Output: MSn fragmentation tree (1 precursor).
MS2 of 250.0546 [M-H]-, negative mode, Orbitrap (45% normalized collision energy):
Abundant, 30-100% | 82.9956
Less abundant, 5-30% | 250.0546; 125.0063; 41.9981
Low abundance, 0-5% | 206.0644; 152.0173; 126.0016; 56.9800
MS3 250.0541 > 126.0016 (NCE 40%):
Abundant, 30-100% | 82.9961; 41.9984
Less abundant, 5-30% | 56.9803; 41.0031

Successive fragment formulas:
C12H12NO3S- -(C7H8O2)-> C5H4NOS-
Question: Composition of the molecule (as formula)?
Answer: C12H13NO3S
Question: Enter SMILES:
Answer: C12CCC(CC1C(=O)O)N2C(=O)c1ccsc1
